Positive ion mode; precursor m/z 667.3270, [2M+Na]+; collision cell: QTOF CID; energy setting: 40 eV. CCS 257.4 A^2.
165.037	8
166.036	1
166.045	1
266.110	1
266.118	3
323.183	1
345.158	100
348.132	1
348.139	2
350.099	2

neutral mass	322.1681
formula	C20H22N2O2
smiles	Cc1ccc(CCC(=O)Nc2ccc(C(=O)NC3CC3)cc2)cc1
